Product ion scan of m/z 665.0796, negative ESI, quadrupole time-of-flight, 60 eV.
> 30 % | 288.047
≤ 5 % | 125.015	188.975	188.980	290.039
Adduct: [2M-H]-
Formula: C13H16ClNO5S
Smiles: Cc1cc(Cl)ccc1S(=O)(=O)N1CCOCC1CC(=O)O
